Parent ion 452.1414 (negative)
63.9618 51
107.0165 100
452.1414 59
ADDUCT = [M+Cl]-
NEUTRAL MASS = 417.1722
FORMULA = C21H27N3O4S
FRAGMENTS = 63.9618 O2S-
SMILES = c1(OCC)ccccc1NC(=O)Nc1ccc2c(c1)CCCN2S(=O)(=O)CCC
INSTRUMENT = Orbitrap ID-X
COLLISION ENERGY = merged NCE 15/20/60
